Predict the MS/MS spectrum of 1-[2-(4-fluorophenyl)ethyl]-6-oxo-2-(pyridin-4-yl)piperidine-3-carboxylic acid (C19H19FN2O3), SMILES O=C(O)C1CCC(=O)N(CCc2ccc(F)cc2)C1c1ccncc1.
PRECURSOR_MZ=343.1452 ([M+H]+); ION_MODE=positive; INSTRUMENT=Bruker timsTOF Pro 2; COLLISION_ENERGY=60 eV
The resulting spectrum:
(80.050 100) (C5H6N+)
(175.087 46)
(103.055 35) (C8H7+)
(123.061 32) (C8H8F+)
(93.057 15) (C6H7N+)
(106.065 14) (C7H8N+)
(77.039 11) (C6H5+)
(147.092 11)
(119.060 10) (C7H7N2+)
(132.081 10) (C9H10N+)
(130.066 9)
(107.061 7) (C6H7N2+)
CCS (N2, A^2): 178.2
